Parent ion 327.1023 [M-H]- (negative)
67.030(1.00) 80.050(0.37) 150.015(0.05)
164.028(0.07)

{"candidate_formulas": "C13H26FO2PS2 (0.0 ppm), C17H17ClN4O (+1.5 ppm), C15H21FN2OS2 (+5.0 ppm), C14H21ClN4OS (-8.8 ppm), C8H18F2N8S2 (+9.7 ppm); 68 CHNOPSFCl formulas within 10 ppm", "formula": "C17H17ClN4O", "fragments": "164.028 C9H7ClN-, 67.030 C3H3N2-", "smiles": "O=C(NCCc1c[nH]c2ccc(Cl)cc12)c1ccnn1C1CC1", "instrument": "Bruker timsTOF Pro 2", "collision_energy": "60 eV", "ccs": "172.7"}
